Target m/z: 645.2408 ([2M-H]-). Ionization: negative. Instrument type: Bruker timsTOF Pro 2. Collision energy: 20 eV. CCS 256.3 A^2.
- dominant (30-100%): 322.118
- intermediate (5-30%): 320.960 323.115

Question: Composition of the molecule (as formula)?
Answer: C16H16F3N3O
Question: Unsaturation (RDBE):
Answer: 9
